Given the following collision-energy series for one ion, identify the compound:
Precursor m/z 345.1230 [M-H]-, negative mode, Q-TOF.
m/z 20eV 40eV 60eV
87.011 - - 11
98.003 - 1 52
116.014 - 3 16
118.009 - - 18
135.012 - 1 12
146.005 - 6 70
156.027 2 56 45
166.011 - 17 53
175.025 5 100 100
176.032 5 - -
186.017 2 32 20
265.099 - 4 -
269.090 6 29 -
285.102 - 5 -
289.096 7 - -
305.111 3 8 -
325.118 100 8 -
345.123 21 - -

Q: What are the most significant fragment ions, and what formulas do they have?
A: 325.118 C16H16F3N2O2-, 269.090 C13H12F3N2O-, 186.017 C8H3F3NO-, 166.011 C8H2F2NO-, 118.009 C7HFN-, 116.014 C7H2NO-, 87.011 C6HN-
Q: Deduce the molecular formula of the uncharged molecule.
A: C16H18F4N2O2
Q: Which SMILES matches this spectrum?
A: CCC(=O)N1CCCCC1C(=O)Nc1cc(C(F)(F)F)ccc1F
